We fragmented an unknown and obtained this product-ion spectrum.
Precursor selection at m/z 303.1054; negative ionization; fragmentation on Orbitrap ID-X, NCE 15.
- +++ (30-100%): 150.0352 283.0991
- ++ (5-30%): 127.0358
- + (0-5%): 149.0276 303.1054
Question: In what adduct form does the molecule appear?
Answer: [M-H]-
Question: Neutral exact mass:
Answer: 304.1136
Question: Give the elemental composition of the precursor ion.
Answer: C15H13F2N4O-
Question: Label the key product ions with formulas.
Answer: 283.0991 C15H12FN4O-
Question: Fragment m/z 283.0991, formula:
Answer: C15H12FN4O-
Question: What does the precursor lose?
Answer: FH (hydrogen fluoride) to 283.0991
Question: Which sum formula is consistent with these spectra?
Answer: C15H14F2N4O
Question: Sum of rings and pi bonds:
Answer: 10
Question: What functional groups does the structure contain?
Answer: amide, benzene ring, aryl fluoride
Question: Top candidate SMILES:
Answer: O=C(Cc1ccc(F)cc1F)NC1CN(c2cnccn2)C1
